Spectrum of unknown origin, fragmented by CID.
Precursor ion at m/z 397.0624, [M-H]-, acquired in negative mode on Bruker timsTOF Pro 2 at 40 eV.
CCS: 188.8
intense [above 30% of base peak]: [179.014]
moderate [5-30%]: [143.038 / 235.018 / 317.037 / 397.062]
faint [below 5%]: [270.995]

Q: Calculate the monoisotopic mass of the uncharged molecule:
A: 398.0703
Q: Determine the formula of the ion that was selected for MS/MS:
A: C17H18ClN2O5S-
Q: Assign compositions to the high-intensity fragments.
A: 317.037 C12H14ClN2O4S-; 270.995 C10H8ClN2O3S-; 235.018 C10H7N2O3S-
Q: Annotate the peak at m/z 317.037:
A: C12H14ClN2O4S-
Q: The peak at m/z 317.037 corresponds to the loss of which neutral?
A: C5H4O
Q: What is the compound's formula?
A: C17H19ClN2O5S
Q: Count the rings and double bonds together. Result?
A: 9
Q: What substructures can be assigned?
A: lactam, methoxy, sulfonamide, benzene ring, furan, aryl chloride
Q: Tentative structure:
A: COCCN(Cc1ccco1)S(=O)(=O)c1cc2c(cc1Cl)CCC(=O)N2
